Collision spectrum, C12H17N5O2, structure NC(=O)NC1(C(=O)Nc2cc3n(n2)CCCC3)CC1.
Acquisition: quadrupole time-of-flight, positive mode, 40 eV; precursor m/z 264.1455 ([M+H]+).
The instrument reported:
138.1029 <100>
176.1186 <43>
164.0823 <18>
99.0557 <14>
148.0875 <13>
96.0559 <11>
204.1146 <9>
229.1092 <8>
CCS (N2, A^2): 162.8
